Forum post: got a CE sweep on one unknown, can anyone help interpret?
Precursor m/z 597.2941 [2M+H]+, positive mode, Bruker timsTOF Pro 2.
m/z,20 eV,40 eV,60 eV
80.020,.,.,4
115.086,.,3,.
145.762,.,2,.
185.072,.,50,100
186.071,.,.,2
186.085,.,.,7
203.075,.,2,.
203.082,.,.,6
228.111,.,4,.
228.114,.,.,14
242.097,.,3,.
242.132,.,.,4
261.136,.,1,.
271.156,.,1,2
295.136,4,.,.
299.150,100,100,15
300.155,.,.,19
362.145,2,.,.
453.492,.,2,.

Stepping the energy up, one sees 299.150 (C16H19N4O2+) lose its lead to 185.072 (C11H9N2O+).
FRAGMENTS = 299.150 C16H19N4O2+, 228.114 C13H14N3O+, 185.072 C11H9N2O+
FORMULA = C16H18N4O2
SMILES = CN1CCN(C(=O)c2cc(Cc3ccccc3)n[nH]2)CC1=O
NAME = 4-(3-benzyl-1H-pyrazole-5-carbonyl)-1-methylpiperazin-2-one
